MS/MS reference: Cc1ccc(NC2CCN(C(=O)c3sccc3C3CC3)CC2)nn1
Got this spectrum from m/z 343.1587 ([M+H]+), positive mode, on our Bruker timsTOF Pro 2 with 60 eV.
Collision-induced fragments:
abundant (> 30 %) | 123.0269 [C7H7S+]
less abundant (5–30 %) | 79.0547,77.0389
low abundance (≤ 5 %) | 151.0217 [C8H7OS+],110.0719 [C5H8N3+],97.0116 [C5H5S+]
Collision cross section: 179.6
